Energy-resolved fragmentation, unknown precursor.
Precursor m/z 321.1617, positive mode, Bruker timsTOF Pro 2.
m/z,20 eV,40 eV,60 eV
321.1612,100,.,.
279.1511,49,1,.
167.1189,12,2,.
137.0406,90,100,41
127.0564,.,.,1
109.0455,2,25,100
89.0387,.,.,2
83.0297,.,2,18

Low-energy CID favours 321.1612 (C17H22FN2O3+), whereas high-energy CID favours 109.0455 (C7H6F+).
adduct	[M+H]+
fragments	279.1511 C15H20FN2O2+; 137.0406 C8H6FO+; 109.0455 C7H6F+
formula	C17H21FN2O3
name	1-[6-(4-fluoro-3-methylbenzoyl)-octahydro-2H-pyrido[4,3-b][1,4]oxazin-4-yl]ethan-1-one
smiles	CC(=O)N1CCOC2CCN(C(=O)c3ccc(F)c(C)c3)CC21
